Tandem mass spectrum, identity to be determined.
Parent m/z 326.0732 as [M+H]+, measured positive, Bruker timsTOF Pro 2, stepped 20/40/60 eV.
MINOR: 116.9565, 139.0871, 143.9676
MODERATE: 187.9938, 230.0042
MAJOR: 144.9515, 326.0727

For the [M+H]+ case the neutral comes to 326.0732 - 1.0073 = 325.0659 Da.
Of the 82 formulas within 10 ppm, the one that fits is C14H16ClN3O2S (+2.3 ppm, RDBE 8).
Fragments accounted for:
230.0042 C9H9ClNO2S+, loss of C5H8N2
187.9938 C7H7ClNOS+, loss of C7H10N2O
144.9515 C5H2ClOS+, loss of C9H15N3O
139.0871 C7H11N2O+, loss of C7H6ClNOS
116.9565 C4H2ClS+, loss of C10H15N3O2
Bond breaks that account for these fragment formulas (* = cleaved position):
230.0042 *C1COCCN1C(=O)c1sccc1Cl
187.9938 *CCN(*)C(=O)c1sccc1Cl
144.9515 *C(=O)c1sccc1Cl
139.0871 *OCC(*)c1c(C)n[nH]c1C
The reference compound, Cc1n[nH]c(C)c1C1COCCN1C(=O)c1sccc1Cl, has the formula C14H16ClN3O2S.
Stereochemical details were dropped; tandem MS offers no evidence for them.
